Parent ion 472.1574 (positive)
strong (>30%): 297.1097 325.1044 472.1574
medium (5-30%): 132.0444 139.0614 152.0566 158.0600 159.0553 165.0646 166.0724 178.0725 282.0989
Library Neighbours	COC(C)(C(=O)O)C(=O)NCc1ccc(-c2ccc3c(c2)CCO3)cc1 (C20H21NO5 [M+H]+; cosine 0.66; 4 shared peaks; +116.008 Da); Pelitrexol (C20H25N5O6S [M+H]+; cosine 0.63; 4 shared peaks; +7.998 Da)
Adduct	[M+H]+
Formula	C20H21N7O7
Fragments	325.1044 C15H13N6O3+; 297.1097 C14H13N6O2+; 282.0989 C14H12N5O2+; 178.0725 C7H8N5O+; 165.0646 C6H7N5O+; 158.0600 C10H8NO+; 139.0614 C5H7N4O+; 132.0444 C8H6NO+
Smiles	Nc1nc(=O)c2c([nH]1)NCC1CN(c3ccc(C(=O)NC(CCC(=O)O)C(=O)O)cc3)C(=O)N21
Instrument	Orbitrap ID-X
Collision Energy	merged NCE 20/45/60
